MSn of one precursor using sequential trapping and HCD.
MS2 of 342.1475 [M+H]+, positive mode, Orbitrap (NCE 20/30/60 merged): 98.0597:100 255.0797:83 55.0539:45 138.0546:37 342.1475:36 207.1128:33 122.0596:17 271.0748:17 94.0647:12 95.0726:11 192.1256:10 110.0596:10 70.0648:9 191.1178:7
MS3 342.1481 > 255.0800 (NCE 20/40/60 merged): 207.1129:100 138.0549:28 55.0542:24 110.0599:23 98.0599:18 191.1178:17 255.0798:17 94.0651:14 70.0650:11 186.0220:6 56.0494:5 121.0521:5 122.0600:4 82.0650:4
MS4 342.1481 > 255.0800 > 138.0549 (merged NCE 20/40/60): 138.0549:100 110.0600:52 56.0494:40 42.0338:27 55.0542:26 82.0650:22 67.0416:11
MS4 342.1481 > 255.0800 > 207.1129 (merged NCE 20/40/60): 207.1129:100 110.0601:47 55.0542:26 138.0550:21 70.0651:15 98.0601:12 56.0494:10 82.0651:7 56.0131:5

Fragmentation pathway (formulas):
C15H24N3O4S+ -(C4H9NO)-> C11H15N2O3S+ -(OS)-> C11H15N2O2+
1. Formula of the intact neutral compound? C15H23N3O4S
2. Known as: 4-{[1,2-DIMETHYL-5-(PYRROLIDINE-1-CARBONYL)-1H-PYRROL-3-YL]SULFONYL}MORPHOLINE
3. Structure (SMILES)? Cc1c(S(=O)(=O)N2CCOCC2)cc(C(=O)N2CCCC2)n1C
